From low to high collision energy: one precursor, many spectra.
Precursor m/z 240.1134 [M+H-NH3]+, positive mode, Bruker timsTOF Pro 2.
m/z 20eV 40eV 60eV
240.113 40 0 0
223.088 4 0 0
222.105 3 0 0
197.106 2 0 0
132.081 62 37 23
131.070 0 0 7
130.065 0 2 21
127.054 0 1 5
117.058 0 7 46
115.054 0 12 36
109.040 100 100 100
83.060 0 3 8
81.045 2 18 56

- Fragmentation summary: 132.081 C9H10N+, 130.065 C9H8N+, 117.058 C8H7N+, 115.054 C9H7+, 109.040 C5H5N2O+, 81.045 C4H5N2+
- Molecular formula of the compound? C14H16N4O
- Deduced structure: Cc1nc(C(=O)NC2Cc3ccccc3C2N)c[nH]1
- Name: N-[(1R,2R)-1-amino-2,3-dihydro-1H-inden-2-yl]-2-methyl-1H-imidazole-4-carboxamide
